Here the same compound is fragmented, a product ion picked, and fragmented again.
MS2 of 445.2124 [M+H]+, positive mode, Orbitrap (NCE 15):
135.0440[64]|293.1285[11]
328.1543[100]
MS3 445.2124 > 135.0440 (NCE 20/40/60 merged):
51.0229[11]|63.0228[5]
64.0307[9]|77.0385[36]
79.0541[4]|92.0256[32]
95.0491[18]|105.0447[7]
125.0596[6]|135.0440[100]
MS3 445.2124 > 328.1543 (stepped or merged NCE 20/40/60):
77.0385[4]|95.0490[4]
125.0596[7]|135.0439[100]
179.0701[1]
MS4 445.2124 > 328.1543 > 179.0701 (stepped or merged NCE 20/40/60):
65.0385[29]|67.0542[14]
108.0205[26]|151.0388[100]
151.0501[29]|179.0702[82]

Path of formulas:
C27H29N2O4+ -(C19H22N2O2)-> C8H7O2+
C27H29N2O4+ -(C8H7N)-> C19H22NO4+
1. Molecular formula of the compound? C27H28N2O4
2. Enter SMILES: CCOc1ccc(C(CNC(=O)c2ccc(OC)cc2)c2c[nH]c3ccccc23)cc1OC
